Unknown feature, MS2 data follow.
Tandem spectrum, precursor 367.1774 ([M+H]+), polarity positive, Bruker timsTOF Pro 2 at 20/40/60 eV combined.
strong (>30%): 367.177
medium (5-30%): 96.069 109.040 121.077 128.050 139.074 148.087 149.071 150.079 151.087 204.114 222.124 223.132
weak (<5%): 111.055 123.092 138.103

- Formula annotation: C20H22N4O3
- Assigned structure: C1COC(c2nccn2C)C1NC(=O)C(C)Oc1cnc2ccccc2c1
